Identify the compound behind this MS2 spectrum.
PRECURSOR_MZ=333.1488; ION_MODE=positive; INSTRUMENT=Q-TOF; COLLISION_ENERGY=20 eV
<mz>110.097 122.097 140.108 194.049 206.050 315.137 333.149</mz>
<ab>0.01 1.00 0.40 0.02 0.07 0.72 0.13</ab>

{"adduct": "[M+H]+", "neutral_mass": "332.1404", "precursor_ion": "C17H22ClN4O+", "formula": "C17H21ClN4O", "smiles": "C1N(Cc2nnc(-c3ccc(Cl)cc3)n2C)CCC1(O)C1CC1"}
